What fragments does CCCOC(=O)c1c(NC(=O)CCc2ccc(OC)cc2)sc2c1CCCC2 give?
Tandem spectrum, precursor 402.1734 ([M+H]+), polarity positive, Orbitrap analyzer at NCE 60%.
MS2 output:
strong (>30%): 121.064
medium (5-30%): 180.048 198.058
weak (<5%): 154.068
